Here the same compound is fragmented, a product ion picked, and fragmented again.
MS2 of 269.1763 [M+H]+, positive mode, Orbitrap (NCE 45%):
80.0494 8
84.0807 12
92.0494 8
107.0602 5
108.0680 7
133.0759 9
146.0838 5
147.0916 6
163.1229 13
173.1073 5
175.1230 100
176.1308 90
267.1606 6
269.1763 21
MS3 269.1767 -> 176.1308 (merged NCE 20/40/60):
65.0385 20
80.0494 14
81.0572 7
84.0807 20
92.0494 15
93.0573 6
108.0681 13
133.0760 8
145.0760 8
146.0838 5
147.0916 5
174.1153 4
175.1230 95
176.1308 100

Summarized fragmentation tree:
C16H21N4+ -(C5H5N2)-> C11H16N2+
Determine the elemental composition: C16H20N4
Identify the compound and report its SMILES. c1ccc(NCc2ccnc(N3CCCCC3)c2)nc1
Can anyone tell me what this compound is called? N-{[2-(piperidin-1-yl)pyridin-4-yl]methyl}pyridin-2-amine
